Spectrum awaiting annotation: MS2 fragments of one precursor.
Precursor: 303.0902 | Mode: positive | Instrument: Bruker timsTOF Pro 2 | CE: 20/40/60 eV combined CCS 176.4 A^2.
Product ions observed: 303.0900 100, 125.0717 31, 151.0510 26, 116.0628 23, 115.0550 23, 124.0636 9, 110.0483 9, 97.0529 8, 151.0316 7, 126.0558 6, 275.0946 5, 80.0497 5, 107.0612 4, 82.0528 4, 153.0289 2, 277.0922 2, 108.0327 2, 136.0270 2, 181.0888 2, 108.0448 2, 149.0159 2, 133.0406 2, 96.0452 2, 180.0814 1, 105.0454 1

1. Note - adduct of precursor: [M+H]+
2. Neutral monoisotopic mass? 302.0822
3. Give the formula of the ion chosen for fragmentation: C16H16ClN2O2+
4. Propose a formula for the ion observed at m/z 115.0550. C9H7+
5. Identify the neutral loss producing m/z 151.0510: C9H9Cl
6. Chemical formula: C16H15ClN2O2
7. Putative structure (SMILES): Cn1cc(NC(=O)C2(c3cccc(Cl)c3)CC2)ccc1=O
8. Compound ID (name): 1-(3-chlorophenyl)-N-(1-methyl-6-oxo-1,6-dihydropyridin-3-yl)cyclopropane-1-carboxamide
